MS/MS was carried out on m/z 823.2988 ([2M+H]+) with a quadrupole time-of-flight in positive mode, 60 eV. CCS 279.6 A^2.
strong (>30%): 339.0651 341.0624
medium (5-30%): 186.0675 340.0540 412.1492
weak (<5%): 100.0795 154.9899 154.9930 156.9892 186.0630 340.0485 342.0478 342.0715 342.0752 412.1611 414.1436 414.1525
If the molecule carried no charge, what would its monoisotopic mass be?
411.1462
Which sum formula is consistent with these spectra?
C21H22ClN5O2
Identify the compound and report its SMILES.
CCN(CC)C(=O)c1ccc(NC(=O)c2cncc(-c3cnn(C)c3)c2)cc1Cl
Name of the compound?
N-[3-chloro-4-(diethylcarbamoyl)phenyl]-5-(1-methyl-1H-pyrazol-4-yl)pyridine-3-carboxamide
